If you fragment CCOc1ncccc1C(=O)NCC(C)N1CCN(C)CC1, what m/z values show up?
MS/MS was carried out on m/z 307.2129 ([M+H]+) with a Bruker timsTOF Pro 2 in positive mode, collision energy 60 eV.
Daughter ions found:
150.0558:14[C8H8NO2+] 124.0402:3[C6H6NO2+] 122.0246:100[C6H4NO2+] 121.0404:9[C6H5N2O+] 94.0297:36[C5H4NO+] 93.0455:5[C5H5N2+]
